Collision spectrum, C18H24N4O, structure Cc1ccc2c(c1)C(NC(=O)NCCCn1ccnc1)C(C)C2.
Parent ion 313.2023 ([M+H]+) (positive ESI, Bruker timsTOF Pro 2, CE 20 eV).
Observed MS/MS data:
m/z 101.0711 100 / 145.1017 59 / 169.1090 49 / 245.1655 87 / 313.2028 57.
Collision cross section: 175.7
